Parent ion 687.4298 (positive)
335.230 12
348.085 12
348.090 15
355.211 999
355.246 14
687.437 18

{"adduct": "[2M+Na]+", "formula": "C18H28N4O2", "fragments": "355.211 C18H28N4NaO2+", "instrument": "Bruker timsTOF Pro 2", "collision_energy": "20/40/60 eV combined", "ccs": "248.5"}
